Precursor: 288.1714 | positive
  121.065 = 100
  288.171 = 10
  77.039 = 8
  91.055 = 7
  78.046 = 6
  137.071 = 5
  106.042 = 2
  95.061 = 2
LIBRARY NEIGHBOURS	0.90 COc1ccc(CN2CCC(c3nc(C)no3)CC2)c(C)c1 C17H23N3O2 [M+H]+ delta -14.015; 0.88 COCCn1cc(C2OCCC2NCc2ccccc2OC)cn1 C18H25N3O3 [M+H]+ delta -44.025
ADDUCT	[M+H]+
FORMULA	C16H21N3O2
FRAGMENTS	121.065 C8H9O+; 91.055 C7H7+; 77.039 C6H5+
DIAGNOSTIC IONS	121.065 = methoxybenzyl, 91.055 = benzyl/tropylium, 77.039 = phenyl
SMILES	COc1ccc(CN(C)C(=O)CCc2cnn(C)c2)cc1
INSTRUMENT	Bruker timsTOF Pro 2
COLLISION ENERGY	stepped 20/40/60 eV
CCS	164.5
